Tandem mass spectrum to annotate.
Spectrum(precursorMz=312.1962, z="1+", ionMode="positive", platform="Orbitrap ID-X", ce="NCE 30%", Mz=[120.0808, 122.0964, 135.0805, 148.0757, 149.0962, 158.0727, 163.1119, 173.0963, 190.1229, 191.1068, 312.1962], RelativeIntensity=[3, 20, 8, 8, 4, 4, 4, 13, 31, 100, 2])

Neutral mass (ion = [M+H]+): 312.1962 - 1.0073 = 311.1889 Da.
5 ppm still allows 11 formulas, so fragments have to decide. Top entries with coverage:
C11H27FN5O2P +0.9 ppm, 74%
C20H25NO2 +1.3 ppm, 100%
C17H26FNO3 -2.4 ppm, 91%
C10H23F2N7O2 +2.6 ppm, 76%
Assigned: C20H25NO2; ppm error +1.3; rings + double bonds 9.
With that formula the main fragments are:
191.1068 C12H15O2+, loss of C8H11N
190.1229 C12H16NO+, loss of C8H10O
173.0963 C12H13O+, loss of C8H13NO
135.0805 C9H11O+, loss of C11H15NO
122.0964 C8H12N+, loss of C12H14O2
Annotated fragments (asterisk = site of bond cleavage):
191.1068 *C(=O)CCCc1ccc(OC)c(C)c1
190.1229 *CCCC(=O)Nc1cc(C)ccc1C
135.0805 *Cc1ccc(OC)c(C)c1
122.0964 *Nc1cc(C)ccc1C
It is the C20H25NO2 compound drawn as COc1ccc(CCCC(=O)Nc2cc(C)ccc2C)cc1C.
